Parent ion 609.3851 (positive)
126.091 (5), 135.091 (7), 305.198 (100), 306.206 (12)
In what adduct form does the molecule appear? [2M+H]+. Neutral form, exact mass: 304.1899. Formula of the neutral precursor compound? C16H24N4O2. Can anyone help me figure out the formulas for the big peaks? 305.198 C16H25N4O2+, 135.091 C8H11N2+, 126.091 C7H12NO+. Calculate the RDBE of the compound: 7. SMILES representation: O1CCC2CNCC2(C(=O)NCc2cc(C3CC3)nn2C)C1. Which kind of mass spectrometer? Bruker timsTOF Pro 2. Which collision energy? 40 eV. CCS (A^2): 236.1.
